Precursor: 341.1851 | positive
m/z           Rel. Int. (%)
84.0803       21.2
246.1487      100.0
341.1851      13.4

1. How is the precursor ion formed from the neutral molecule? [M+H]+
2. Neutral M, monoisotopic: 340.1787
3. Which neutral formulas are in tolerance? C20H24N2O3 (-2.6 ppm), C11H26FN6O3P (-2.9 ppm), C12H26ClFN6O2 (-3.4 ppm), C13H29N2O6P (+4.4 ppm), C13H30ClN4O2P (-4.9 ppm); 20 CHNOPSFCl formulas within 5 ppm
4. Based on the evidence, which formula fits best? C20H24N2O3
5. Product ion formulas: 246.1487 C15H20NO2+; 84.0803 C5H10N+
6. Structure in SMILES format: COc1ccc(CC(=O)N2CCCC(Oc3ccncc3)C2)cc1C
7. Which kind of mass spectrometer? Orbitrap ID-X
8. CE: NCE 15
